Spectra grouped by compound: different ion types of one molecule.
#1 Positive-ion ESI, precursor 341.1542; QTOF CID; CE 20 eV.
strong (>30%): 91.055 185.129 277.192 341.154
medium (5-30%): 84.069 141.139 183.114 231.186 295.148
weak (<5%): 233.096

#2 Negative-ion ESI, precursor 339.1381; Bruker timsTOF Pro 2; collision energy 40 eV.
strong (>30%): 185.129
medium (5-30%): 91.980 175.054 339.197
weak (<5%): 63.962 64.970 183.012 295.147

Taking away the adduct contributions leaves 340.1469 from 341.1542 as [M+H]+, 340.1454 from 339.1381 as [M-H]-.
FORMULA: C16H24N2O4S
FRAGMENTS: from the [M-H]- precursor, 185.129 C9H17N2O2-; 175.054 C6H11N2O2S-; 91.980 CH2NO2S-
SMILES: CCCC(C(=O)O)N1CCN(S(=O)(=O)Cc2ccccc2)CC1
NAME: 2-(4-phenylmethanesulfonylpiperazin-1-yl)pentanoic acid
